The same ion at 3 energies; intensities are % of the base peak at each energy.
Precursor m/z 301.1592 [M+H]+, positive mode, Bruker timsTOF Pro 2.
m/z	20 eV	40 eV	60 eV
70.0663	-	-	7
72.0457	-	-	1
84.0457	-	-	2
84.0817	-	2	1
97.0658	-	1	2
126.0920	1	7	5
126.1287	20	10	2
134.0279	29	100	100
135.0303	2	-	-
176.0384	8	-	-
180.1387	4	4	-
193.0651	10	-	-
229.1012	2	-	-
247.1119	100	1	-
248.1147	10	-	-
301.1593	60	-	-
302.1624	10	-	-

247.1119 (C10H19N2O3S+) dominates at low energy and 134.0279 (C4H8NO2S+) at high energy.
Q: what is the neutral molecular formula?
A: C14H24N2O3S
Q: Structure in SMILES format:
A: O=C(CCN1CCCS1(=O)=O)N(C1CCC1)C1CCC1
Q: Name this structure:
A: N,N-dicyclobutyl-3-(1,1-dioxo-1lambda6,2-thiazolidin-2-yl)propanamide
